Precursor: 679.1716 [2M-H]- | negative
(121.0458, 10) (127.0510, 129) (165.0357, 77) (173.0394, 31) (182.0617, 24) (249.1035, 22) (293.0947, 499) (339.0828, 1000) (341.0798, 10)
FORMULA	C15H17FN2O4S
FRAGMENTS	293.0947 C14H14FN2O4-, 165.0357 C9H6FO2-, 127.0510 C5H7N2O2-
SMILES	CC(=O)N1CSCC1C(=O)NC(CC(=O)O)c1ccc(F)cc1
INSTRUMENT	Bruker timsTOF Pro 2
COLLISION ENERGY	20/40/60 eV combined
CCS	257.5
